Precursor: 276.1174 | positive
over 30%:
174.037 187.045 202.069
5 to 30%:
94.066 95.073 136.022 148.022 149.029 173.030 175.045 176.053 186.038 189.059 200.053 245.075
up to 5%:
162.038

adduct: [M+H]+
formula: C14H17N3OS
smiles: CNC(=O)N1CCC(c2nc3ccccc3s2)CC1
instrument: Bruker timsTOF Pro 2
collision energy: 40 eV
ccs: 158.9
